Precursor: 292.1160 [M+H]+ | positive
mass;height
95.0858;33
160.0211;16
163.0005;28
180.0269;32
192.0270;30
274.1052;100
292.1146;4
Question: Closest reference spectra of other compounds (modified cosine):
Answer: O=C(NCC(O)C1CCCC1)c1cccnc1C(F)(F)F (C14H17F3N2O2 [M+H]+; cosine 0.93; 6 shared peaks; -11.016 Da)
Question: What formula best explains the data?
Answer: C13H16F3NO3
Question: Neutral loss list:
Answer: H2O (water) to 274.1052
Question: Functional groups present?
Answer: amide; alcohol; furan; trifluoromethyl
Question: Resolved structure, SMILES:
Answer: C1CCCC(O)C1CNC(=O)c1ccoc1C(F)(F)F
Question: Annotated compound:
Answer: N-{[(1R,2S)-2-hydroxycyclohexyl]methyl}-2-(trifluoromethyl)furan-3-carboxamide
Question: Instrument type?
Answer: Bruker timsTOF Pro 2
Question: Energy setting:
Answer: 20 eV
Question: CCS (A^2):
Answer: 158.8
